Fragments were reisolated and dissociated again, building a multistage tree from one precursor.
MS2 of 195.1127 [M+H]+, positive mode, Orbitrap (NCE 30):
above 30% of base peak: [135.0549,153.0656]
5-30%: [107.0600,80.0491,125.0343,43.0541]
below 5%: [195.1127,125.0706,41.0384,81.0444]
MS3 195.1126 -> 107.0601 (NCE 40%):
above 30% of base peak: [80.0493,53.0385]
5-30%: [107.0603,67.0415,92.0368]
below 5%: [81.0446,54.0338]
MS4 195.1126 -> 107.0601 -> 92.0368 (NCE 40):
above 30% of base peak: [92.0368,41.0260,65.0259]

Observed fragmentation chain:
C10H15N2O2+ -(C4H8O2)-> C6H7N2+ -(CH3)-> C5H4N2+
FORMULA	C10H14N2O2
NAME	5-cyclopropyl-1-(propan-2-yl)-1H-pyrazole-4-carboxylic acid
SMILES	CC(C)n1ncc(C(=O)O)c1C1CC1
